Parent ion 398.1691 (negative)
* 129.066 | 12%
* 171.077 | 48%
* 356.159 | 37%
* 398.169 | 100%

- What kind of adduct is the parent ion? [M-H]-
- Elemental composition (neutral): C19H24F3N3O3
- Which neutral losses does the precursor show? C2H2O (ketene) to 356.159
- rdbe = 8
- Can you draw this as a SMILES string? CC(=O)N1CC(O)CC1C(=O)NC1CN(CC(F)(F)F)CC1c1ccccc1
- Which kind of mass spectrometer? Orbitrap ID-X
- CE: NCE 20%
